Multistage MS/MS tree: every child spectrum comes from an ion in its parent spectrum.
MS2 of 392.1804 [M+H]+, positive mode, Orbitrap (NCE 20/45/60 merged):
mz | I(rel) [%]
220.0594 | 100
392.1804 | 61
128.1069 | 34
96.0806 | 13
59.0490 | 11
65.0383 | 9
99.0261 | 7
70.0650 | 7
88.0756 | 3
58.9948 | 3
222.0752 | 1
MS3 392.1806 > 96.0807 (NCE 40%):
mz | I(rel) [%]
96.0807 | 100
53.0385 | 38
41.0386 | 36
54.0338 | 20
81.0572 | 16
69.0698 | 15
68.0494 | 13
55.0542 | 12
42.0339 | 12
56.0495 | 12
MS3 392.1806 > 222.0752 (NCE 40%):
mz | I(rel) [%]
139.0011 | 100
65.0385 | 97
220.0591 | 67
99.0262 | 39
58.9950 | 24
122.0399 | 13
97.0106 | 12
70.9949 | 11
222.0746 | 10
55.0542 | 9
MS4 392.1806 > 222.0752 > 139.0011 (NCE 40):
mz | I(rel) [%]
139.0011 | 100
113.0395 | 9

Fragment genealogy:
C20H27FN3O2S+ -(C14H17FN2O2S)-> C6H10N+
C20H27FN3O2S+ -(C8H14N2O2)-> C12H13FNS+
Which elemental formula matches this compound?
C20H26FN3O2S
Inferred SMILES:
COCCN1CCC(NC(=O)C(C)(C)c2csc(-c3ccccc3F)n2)C1
